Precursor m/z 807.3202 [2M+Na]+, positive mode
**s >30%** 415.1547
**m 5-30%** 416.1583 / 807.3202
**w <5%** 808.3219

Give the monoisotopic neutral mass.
392.1649
Which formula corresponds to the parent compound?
C22H21FN4O2
Instrument:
Bruker timsTOF Pro 2
Collision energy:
20 eV
CCS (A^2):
285.1
